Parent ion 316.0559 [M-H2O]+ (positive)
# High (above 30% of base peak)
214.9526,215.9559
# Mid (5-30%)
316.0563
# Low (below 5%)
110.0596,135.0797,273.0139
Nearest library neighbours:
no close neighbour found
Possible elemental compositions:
C20H12ClFN2 (-0.9 ppm), C7H11ClF4N8O (-3.1 ppm), C15H15ClN4OS (+4.5 ppm); 51 CHNOPSFCl formulas within 5 ppm
Molecular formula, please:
C15H15ClN4OS
Which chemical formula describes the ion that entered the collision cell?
C15H13ClN4S+
Groups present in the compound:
aniline nitrogen; urea; benzene ring; aryl chloride
Canonical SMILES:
Cc1ccc(NC(=S)NNC(=O)Nc2ccc(Cl)cc2)cc1
Which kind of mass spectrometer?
Orbitrap ID-X
Which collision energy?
NCE 30
